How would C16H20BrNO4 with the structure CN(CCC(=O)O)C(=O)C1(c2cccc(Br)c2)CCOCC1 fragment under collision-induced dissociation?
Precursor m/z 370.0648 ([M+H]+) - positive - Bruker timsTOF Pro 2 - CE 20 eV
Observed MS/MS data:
104.071 56
194.981 25
239.007 999
352.056 86
370.066 88
